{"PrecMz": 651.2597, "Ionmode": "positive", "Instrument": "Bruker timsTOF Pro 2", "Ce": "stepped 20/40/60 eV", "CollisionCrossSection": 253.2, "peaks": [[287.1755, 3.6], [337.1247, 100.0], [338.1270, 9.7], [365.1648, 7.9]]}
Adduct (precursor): [2M+Na]+
Which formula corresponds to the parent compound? C14H17F3N4O
Fragment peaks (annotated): 337.1247 C14H17F3N4NaO+
